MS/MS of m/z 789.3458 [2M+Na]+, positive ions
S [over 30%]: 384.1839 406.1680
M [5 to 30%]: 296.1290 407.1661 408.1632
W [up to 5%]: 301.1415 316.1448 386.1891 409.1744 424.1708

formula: C19H29NO5S
rdbe: 6
smiles: Cc1cc(S(=O)(=O)N2CC(C)(C)OC3(CCOC3)C2)ccc1OC(C)C
instrument: Bruker timsTOF Pro 2
collision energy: 40 eV
ccs: 276.0
